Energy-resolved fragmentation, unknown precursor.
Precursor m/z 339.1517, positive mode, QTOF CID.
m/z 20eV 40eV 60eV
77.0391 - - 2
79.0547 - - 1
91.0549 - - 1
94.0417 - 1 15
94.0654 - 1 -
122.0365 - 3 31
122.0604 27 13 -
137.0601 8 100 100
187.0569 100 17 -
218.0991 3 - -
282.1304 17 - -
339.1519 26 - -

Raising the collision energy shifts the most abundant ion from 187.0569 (C9H9F2O2+) to 137.0601 (C8H9O2+).
{"adduct": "[M+H]+", "fragments": "187.0569 C9H9F2O2+, 137.0601 C8H9O2+, 122.0604 C7H8NO+, 122.0365 C7H6O2+, 94.0417 C6H6O+", "formula": "C17H20F2N2O3", "smiles": "FC(F)Oc1ccc(CN(C)C(=O)c2[nH]c(C)cc2C)cc1OC"}
